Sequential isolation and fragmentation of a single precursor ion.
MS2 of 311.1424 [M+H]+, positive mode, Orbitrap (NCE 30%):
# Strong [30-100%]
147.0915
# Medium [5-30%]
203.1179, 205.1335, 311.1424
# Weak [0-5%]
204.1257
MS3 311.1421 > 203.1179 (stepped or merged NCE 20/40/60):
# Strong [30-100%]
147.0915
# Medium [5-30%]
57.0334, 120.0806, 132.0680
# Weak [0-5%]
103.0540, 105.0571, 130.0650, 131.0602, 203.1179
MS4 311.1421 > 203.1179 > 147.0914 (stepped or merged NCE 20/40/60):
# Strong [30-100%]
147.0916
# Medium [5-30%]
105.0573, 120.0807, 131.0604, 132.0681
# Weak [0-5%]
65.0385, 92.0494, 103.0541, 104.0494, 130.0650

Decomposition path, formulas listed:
C15H23N2O3S+ -(C3H8O2S)-> C12H15N2O+ -(C3H4O)-> C9H11N2+
formula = C15H22N2O3S
smiles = N1(C(=O)CC)CCCc2cc(NS(=O)(=O)C(C)C)ccc21
